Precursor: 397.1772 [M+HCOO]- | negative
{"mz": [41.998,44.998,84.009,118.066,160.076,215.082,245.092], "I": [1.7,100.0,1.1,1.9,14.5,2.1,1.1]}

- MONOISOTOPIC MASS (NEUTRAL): 352.1787
- Formula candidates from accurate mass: C13H26ClFN6O2 (0.0 ppm), C21H24N2O3 (+0.9 ppm), C13H25F5N2O3 (+1.3 ppm), C14H30ClN4O2P (-1.4 ppm), C16H33ClN2S2 (+4.6 ppm); 23 CHNOPSFCl formulas within 5 ppm
- Assigned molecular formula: C21H24N2O3
- Which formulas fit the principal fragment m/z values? 160.076 C10H10NO-
- Functional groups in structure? amide, alcohol, benzene ring
- 2D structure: CC(=O)N1CCc2cc(C(=O)NCC(O)c3cc(C)cc(C)c3)ccc21
- Which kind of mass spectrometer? Orbitrap ID-X
- Which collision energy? NCE 60%
